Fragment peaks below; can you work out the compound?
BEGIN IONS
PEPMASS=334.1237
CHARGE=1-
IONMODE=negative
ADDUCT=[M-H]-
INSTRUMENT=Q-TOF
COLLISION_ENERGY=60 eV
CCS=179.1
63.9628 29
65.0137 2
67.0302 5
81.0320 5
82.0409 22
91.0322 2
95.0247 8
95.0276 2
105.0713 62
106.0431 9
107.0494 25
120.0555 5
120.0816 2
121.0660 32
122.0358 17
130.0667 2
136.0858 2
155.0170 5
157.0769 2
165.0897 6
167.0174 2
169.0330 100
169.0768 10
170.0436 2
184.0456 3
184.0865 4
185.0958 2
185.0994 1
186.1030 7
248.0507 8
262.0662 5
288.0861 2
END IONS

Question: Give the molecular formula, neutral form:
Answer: C16H21N3O3S
Question: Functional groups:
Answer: aniline nitrogen; sulfonamide; benzene ring; pyrazole
Question: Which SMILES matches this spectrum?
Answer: CCc1cccc(S(=O)(=O)Nc2ccnn2C2CCCOC2)c1
